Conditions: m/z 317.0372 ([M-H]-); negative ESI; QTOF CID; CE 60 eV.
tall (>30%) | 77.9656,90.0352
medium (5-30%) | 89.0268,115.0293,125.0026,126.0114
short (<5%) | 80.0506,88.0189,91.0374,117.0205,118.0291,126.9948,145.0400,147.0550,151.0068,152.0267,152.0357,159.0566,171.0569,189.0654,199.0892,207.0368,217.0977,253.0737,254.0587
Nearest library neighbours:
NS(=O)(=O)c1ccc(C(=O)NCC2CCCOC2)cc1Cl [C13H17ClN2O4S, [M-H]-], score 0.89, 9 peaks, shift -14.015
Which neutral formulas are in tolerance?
C12H15ClN2O4S (+1.2 ppm), C10H17ClF2N2OS2 (+1.8 ppm), C10H18Cl2FN2O2P (-7.0 ppm), C9H19ClN2O4S2 (-9.4 ppm); 87 CHNOPSFCl formulas within 10 ppm
Anyone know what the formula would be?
C12H15ClN2O4S
Precursor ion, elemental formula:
C12H14ClN2O4S-
Annotated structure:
c1(Cl)cc(C(=O)N2CCC(C)(O)C2)ccc1S(N)(=O)=O
Identity:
2-chloro-4-(3-hydroxy-3-methylpyrrolidine-1-carbonyl)benzene-1-sulfonamide
